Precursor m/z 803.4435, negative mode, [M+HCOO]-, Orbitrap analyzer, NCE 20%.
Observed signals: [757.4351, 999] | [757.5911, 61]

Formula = C39H66O14
Smiles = CC(C)CCC1(O)OC2C(O)C3C4CCC5CC(OC6OC(CO)C(O)C(O)C6OC6OC(CO)C(O)C(O)C6O)CCC5(C)C4CCC3(C)C2C1C
Name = Anemarrhenasaponin I
